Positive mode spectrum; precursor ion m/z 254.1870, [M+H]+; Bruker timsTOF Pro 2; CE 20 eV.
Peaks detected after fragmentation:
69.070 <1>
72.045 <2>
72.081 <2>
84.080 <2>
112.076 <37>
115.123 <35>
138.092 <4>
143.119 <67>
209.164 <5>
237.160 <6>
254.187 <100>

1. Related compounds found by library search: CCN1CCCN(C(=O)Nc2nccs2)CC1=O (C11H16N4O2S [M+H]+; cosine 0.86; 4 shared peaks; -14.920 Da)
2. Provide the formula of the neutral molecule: C13H23N3O2
3. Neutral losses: H3N (ammonia) to 237.160, CH3NO (formamide (or NH3 + CO)) to 209.164
4. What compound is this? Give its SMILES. CC(C)C1C(=O)NCCN1C(=O)C1CCC(N)C1
5. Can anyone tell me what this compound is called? 4-(3-aminocyclopentanecarbonyl)-3-(propan-2-yl)piperazin-2-one
